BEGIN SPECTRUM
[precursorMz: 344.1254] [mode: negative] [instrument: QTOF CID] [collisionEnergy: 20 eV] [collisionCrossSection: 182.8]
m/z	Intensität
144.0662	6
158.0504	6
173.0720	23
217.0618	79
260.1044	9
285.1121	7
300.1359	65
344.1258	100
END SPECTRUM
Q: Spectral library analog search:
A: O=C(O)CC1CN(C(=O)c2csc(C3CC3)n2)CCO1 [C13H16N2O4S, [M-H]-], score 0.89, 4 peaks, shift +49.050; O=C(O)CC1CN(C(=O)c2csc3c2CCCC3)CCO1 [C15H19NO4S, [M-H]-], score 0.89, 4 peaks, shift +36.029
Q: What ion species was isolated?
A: [M-H]-
Q: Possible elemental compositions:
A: C17H19N3O5 (+0.6 ppm), C16H22F2NO3P (+6.2 ppm), C14H23N3O5S (-9.2 ppm); 65 CHNOPSFCl formulas within 10 ppm
Q: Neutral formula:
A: C17H19N3O5
Q: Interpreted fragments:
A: 300.1359 C16H18N3O3-, 260.1044 C13H14N3O3-, 173.0720 C10H9N2O-, 158.0504 C9H6N2O-, 144.0662 C6H10NO3-
Q: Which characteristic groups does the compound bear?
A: carboxylic acid; amide; methoxy; benzene ring; morpholine; pyrazole
Q: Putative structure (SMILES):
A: COc1ccc(-c2n[nH]cc2C(=O)N2CCOC(CC(=O)O)C2)cc1
Q: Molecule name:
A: 2-{4-[3-(4-methoxyphenyl)-1H-pyrazole-4-carbonyl]morpholin-2-yl}acetic acid
